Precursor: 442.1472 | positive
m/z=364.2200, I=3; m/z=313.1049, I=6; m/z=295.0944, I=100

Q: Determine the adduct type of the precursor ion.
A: [M+H]+
Q: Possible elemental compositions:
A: C19H19N7O6 (+0.5 ppm), C13H26F3N3O8S (+1.5 ppm), C22H24ClN5OS (+2.1 ppm), C20H20FN7O2S (+3.6 ppm), C15H27ClF3NO8 (+5.0 ppm); 106 CHNOPSFCl formulas within 5 ppm
Q: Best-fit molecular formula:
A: C19H19N7O6
Q: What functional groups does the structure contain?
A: carboxylic acid; amide; aniline nitrogen; benzene ring; pyrimidine
Q: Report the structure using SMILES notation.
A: Nc1nc(=O)c2nc(CNc3ccc(C(=O)NC(CCC(=O)O)C(=O)O)cc3)cnc2[nH]1
Q: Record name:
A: 2-((4-((2-Amino-4-Oxo-1H-Pteridin-6-Yl)Methylamino)Benzoyl)Amino)Pentanedioic Acid
Q: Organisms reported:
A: Arabidopsis thaliana, Angelica sinensis and others
Q: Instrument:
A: Orbitrap ID-X
Q: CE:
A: NCE 15
